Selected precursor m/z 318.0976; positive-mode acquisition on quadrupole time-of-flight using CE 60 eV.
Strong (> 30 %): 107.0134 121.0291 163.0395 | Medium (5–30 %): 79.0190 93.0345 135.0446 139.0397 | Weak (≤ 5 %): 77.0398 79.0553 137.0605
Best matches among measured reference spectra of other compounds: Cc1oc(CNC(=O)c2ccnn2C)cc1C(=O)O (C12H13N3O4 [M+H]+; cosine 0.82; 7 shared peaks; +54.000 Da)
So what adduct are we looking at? [M+H]+
Candidate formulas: C16H15NO6 (+1.2 ppm), C14H17F2NO3S (+1.9 ppm), C14H20FNO2S2 (-5.1 ppm), C12H16F5NOS (+9.6 ppm); 56 CHNOPSFCl formulas within 10 ppm
Formula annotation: C16H15NO6
Best-matching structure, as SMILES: Cc1oc(CNC(=O)c2ccc3c(c2)OCCO3)cc1C(=O)O
